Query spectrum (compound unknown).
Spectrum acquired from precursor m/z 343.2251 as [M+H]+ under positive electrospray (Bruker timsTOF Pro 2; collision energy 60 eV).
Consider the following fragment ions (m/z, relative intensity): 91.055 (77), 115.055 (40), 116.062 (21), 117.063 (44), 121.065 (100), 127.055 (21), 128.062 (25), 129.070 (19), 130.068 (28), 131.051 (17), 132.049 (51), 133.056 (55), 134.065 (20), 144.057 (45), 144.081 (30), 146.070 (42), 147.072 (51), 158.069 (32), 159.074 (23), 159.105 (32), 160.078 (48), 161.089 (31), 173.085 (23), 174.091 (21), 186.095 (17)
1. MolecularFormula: C18H26N6O
2. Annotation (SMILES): C1(N2CCC(NC(C)c3nnnn3C)C2c2cccc(OC)c2)CC1
